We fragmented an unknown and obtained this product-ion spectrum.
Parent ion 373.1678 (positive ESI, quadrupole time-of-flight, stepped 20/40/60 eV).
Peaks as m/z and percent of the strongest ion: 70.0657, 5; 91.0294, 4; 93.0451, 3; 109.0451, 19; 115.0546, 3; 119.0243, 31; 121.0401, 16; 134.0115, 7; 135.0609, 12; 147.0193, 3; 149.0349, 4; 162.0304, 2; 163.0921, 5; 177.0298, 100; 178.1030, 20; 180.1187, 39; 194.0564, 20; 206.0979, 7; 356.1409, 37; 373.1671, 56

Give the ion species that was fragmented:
[M+H]+
Which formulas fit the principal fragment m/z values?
356.1409 C19H19FN3O3+; 194.0564 C8H8N3O3+; 180.1187 C11H15FN+; 178.1030 C11H13FN+; 177.0298 C8H5N2O3+; 121.0401 C6H5N2O+; 119.0243 C6H3N2O+; 109.0451 C7H6F+
Note: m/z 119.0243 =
C6H3N2O+
What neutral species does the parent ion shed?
H3N (ammonia) to 356.1409
What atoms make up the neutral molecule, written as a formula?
C19H21FN4O3
functional_groups:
amide; methoxy; urea; benzene ring; pyridine; pyrrolidine; aryl fluoride
Structure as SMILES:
COc1ncc(NC(=O)N2CCCC2Cc2cccc(F)c2)cc1C(N)=O
